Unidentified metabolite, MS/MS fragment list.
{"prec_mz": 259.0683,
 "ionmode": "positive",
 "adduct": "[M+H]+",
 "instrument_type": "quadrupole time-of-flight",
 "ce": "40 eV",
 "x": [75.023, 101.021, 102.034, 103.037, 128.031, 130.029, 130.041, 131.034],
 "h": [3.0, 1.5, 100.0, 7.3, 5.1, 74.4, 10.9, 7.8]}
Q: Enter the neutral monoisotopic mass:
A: 258.0605
Q: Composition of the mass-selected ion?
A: C14H9F2N2O+
Q: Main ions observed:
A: 130.029 C8H4NO+, 128.031 C6H4F2N+, 102.034 C7H4N+, 75.023 C6H3+
Q: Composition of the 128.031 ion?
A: C6H4F2N+
Q: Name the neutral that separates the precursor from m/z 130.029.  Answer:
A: C6H5F2N
Q: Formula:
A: C14H8F2N2O
Q: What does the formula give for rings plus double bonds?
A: 11
Q: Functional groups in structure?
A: amide; nitrile; benzene ring; aryl fluoride
Q: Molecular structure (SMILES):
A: c1(NC(=O)c2cccc(C#N)c2)ccc(F)cc1F
Q: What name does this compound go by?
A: 3-cyano-N-(2,4-difluorophenyl)benzamide
